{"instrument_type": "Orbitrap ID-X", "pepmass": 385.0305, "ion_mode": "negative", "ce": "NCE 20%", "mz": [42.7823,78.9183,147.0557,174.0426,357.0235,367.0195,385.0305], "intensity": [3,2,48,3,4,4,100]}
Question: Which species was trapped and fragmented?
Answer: [M-H]-
Question: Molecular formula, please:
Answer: C17H15BrN4O2
Question: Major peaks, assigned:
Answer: 367.0195 C17H12BrN4O-; 147.0557 C8H7N2O-
Question: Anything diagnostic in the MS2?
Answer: 78.9183 = bromide
Question: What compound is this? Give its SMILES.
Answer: CC(=NNC(=O)c1cc(-c2ccc(C)o2)[nH]n1)c1ccc(Br)cc1
